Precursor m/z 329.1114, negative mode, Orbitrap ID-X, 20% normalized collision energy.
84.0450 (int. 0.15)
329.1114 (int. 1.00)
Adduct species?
[M-H]-
What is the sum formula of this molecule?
C15H17F3N2O3
Suggested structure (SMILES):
CC(CN1CCCC1=O)NC(=O)c1ccc(OC(F)(F)F)cc1
